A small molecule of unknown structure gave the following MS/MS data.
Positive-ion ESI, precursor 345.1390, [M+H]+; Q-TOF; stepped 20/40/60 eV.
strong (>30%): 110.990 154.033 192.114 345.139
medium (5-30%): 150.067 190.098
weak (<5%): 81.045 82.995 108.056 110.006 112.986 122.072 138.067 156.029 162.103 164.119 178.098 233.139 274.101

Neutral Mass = 344.1307
Precursor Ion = C17H21N4O2S+
Fragments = 192.114 C10H14N3O+; 154.033 C7H8NOS+; 110.990 C5H3OS+
Formula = C17H20N4O2S
Rdbe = 10
Groups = amide, aniline nitrogen, morpholine, pyrrolidine, thiophene, pyrimidine
Smiles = C1CCCN1c1nccc(C2CN(C(=O)c3cccs3)CCO2)n1
